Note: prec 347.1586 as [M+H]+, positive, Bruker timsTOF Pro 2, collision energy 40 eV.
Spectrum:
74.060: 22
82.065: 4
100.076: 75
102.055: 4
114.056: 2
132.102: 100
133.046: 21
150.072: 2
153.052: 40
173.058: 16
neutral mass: 346.1504
precursor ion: C16H22F3N2O3+
fragments: 173.058 C9H8F3+, 132.102 C6H14NO2+, 102.055 C4H8NO2+, 100.076 C5H10NO+, 82.065 C5H8N+, 74.060 C3H8NO+
diagnostic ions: 100.076 = methylene-morpholinium
formula: C16H21F3N2O3
rdbe: 6
groups: methoxy, urea, benzene ring, morpholine, trifluoromethyl
smiles: COCC1CN(C(=O)NC(C)c2ccccc2C(F)(F)F)CCO1
name: 2-(methoxymethyl)-N-{1-[2-(trifluoromethyl)phenyl]ethyl}morpholine-4-carboxamide
